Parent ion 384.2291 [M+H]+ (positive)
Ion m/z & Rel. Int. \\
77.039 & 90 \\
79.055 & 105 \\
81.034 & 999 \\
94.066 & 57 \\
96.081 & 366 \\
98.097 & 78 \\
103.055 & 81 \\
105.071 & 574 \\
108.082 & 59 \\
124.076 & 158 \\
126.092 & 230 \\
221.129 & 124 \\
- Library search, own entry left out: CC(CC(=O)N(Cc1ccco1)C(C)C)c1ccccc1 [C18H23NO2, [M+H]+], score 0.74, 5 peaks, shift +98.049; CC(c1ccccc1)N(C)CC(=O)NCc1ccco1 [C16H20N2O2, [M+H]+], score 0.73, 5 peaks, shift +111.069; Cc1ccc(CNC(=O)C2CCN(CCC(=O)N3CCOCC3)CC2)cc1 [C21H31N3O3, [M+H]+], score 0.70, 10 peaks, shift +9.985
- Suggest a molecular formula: C22H29N3O3
- Report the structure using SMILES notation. CC(c1ccccc1)N(C)C(=O)CN1CCC(C(=O)NCc2ccco2)CC1
- MS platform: Bruker timsTOF Pro 2
- CE: 60 eV
- Collision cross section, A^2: 202.2
